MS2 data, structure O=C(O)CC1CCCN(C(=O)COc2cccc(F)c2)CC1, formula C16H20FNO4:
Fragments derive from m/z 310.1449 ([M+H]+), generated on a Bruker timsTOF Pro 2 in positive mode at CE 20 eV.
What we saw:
124.1127 <2%> C8H14N+ | 125.0402 <3%> C7H6FO+ | 140.1075 <14%> C8H14NO+ | 152.1076 <7%> | 156.1024 <3%> C8H14NO2+ | 264.1398 <100%> C15H19FNO2+ | 292.1352 <10%> C16H19FNO3+ | 310.1455 <82%> C16H21FNO4+
